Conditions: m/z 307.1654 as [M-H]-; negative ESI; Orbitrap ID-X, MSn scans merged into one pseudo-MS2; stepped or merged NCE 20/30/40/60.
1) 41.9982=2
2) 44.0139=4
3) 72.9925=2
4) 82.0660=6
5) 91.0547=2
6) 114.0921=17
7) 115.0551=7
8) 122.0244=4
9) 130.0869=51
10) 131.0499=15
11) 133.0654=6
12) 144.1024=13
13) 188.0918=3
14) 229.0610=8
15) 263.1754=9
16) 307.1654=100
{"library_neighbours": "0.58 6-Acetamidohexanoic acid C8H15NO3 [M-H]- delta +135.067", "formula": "C16H24N2O4", "fragments": "263.1754 C15H23N2O2-, 144.1024 C7H14NO2-, 133.0654 C9H9O-, 131.0499 C9H7O-, 130.0869 C6H12NO2-, 115.0551 C9H7-, 114.0921 C6H12NO-, 82.0660 C5H8N-", "class": "Peptidomimetics / Hybrid peptides", "smiles": "C(=O)(NC(CC(C)C)C(=O)O)C(O)C(N)Cc1ccccc1", "name": "Bestatin", "reported_from": "Streptomyces olivoreticuli, Streptomyces abikoensis"}
